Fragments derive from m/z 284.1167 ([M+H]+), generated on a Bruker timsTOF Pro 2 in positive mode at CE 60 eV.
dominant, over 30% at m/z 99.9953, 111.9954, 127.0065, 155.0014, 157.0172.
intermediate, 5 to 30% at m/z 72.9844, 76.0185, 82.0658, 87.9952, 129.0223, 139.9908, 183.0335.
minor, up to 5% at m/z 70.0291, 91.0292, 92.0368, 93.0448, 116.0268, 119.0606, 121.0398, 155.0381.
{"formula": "C13H18ClN3O2", "groups": "amide; alcohol; aniline nitrogen; pyridine; piperidine; aryl chloride", "smiles": "c1c(C(=O)N2CCCC(O)C2)cnc(NCC)c1Cl"}
